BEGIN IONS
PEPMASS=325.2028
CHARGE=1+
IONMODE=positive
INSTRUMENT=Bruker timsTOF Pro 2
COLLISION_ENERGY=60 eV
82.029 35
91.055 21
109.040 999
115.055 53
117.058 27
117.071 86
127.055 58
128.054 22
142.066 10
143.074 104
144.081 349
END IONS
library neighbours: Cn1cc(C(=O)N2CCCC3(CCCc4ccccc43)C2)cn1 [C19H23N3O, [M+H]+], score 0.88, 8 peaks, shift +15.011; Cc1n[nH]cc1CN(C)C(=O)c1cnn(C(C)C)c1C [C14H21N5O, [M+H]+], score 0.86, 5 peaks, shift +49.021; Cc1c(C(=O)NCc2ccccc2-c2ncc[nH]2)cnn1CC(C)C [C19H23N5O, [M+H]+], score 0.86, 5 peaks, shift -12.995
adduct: [M+H]+
formula: C19H24N4O
smiles: Cc1c(C(=O)NCCc2c[nH]c3ccccc23)cnn1C(C)(C)C
